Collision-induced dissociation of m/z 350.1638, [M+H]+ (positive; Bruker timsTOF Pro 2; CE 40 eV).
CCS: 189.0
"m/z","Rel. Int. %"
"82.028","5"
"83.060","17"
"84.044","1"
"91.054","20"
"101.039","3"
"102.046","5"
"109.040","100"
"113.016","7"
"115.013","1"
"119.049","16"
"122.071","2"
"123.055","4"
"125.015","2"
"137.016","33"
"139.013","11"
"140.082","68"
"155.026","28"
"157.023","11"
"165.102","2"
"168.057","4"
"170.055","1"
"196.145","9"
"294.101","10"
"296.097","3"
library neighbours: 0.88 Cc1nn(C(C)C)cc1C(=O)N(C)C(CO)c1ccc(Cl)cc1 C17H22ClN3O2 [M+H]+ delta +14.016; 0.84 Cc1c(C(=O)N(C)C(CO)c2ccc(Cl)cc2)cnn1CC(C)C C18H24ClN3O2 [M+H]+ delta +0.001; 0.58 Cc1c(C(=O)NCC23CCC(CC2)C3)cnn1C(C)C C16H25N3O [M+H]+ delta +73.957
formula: C18H24ClN3O2
fragments: 140.082 C6H10N3O+; 137.016 C8H6Cl+; 109.040 C5H5N2O+
diagnostic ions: 91.054 = benzyl/tropylium
groups: amide, alcohol, benzene ring, pyrazole, aryl chloride
smiles: Cc1nn(C(C)(C)C)cc1C(=O)N(C)C(CO)c1ccc(Cl)cc1
